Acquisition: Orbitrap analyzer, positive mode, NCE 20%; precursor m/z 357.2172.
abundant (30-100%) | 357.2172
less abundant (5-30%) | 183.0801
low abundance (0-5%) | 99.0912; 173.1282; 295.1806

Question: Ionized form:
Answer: [M+H]+
Question: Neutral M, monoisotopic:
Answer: 356.2100
Question: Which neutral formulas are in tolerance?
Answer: C21H28N2O3 (-0.2 ppm), C12H30FN6O3P (-0.5 ppm), C17H32F3O2P (+2.0 ppm), C16H29ClN6O (+2.2 ppm); 20 CHNOPSFCl formulas within 5 ppm
Question: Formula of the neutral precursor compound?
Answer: C21H28N2O3
Question: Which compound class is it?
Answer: Diphenylethers
Question: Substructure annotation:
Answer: alcohol; tertiary amine; benzene ring; piperazine
Question: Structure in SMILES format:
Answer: OCCOCCN1CCN(Cc2cccc(Oc3ccccc3)c2)CC1
